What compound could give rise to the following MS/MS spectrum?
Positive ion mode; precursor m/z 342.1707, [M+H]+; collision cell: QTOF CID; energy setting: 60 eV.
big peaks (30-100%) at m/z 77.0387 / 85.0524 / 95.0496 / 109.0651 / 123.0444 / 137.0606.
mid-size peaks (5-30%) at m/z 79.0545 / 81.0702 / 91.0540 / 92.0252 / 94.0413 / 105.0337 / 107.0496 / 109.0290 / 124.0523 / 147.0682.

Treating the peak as [M+H]+ leaves a neutral of 342.1707 - 1.0073 = 341.1634 Da.
40 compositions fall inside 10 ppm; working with C20H23NO4 (+2.1 ppm; RDBE 10).
Fragment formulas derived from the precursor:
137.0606 C8H9O2+, loss of C12H15NO2
123.0444 C7H7O2+, loss of C13H17NO2
109.0651 C7H9O+, loss of C13H15NO3
107.0496 C7H7O+, loss of C13H17NO3; hydroxybenzyl
95.0496 C6H7O+, loss of C14H17NO3
94.0413 C6H6O+, loss of C14H18NO3
85.0524 C4H7NO+, loss of C16H17O3
79.0545 C6H7+, loss of C14H17NO4
77.0387 C6H5+, loss of C14H19NO4; phenyl
Interpreted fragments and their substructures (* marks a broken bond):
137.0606 *COc1ccc(OC)cc1
123.0444 *Oc1ccc(OC)cc1
109.0651 *c1ccc(OC)cc1
107.0496 *c1ccc(OC)cc1
Hit: N-[2-(2,3-dihydro-1H-inden-5-yloxy)ethyl]-2-(4-methoxyphenoxy)acetamide, C20H23NO4, COc1ccc(OCC(=O)NCCOc2ccc3c(c2)CCC3)cc1
